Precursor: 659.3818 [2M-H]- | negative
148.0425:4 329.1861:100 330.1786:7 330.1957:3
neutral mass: 330.1943
formula: C19H26N2O3
precursor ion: C38H51N4O6-
fragments: 329.1861 C19H25N2O3-
smiles: C1CCC(C2CCC2)CCN1C(=O)CNC(=O)c1ccc(O)cc1
instrument: Bruker timsTOF Pro 2
collision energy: 60 eV
ccs: 260.9
